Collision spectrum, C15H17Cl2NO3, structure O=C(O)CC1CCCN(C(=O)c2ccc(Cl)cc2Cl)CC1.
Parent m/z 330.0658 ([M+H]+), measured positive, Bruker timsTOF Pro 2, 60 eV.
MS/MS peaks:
172.958/1.000 (C7H3Cl2O+)
144.961/0.901 (C6H3Cl2+)
108.985/0.217 (C6H2Cl+)
